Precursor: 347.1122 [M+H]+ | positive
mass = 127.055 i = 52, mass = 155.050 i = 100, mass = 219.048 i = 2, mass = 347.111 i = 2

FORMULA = C17H13F3N4O
FRAGMENTS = 155.050 C11H7O+; 127.055 C10H7+
SMILES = O=C(c1ccc2ccccc2c1)N1CCn2c(nnc2C(F)(F)F)C1
INSTRUMENT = Bruker timsTOF Pro 2
COLLISION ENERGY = 40 eV
CCS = 178.6
